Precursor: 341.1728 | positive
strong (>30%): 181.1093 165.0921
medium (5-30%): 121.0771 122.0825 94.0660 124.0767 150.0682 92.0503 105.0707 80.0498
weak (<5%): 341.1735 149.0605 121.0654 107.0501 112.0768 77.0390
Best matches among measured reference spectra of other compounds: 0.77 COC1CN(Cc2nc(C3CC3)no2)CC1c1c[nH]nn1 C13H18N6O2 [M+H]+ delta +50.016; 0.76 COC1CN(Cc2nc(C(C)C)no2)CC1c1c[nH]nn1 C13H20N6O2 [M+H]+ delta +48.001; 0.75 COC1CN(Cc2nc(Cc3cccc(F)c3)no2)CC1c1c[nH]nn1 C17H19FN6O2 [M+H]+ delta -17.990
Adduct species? [M+H]+
Molecular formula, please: C17H20N6O2
Name: 3-benzyl-5-{[(3S,4S)-3-methoxy-4-(1H-1,2,3-triazol-4-yl)pyrrolidin-1-yl]methyl}-1,2,4-oxadiazole
Report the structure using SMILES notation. COC1CN(Cc2nc(Cc3ccccc3)no2)CC1c1c[nH]nn1
MS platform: Bruker timsTOF Pro 2
CE: stepped 20/40/60 eV
Collision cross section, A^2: 181.6
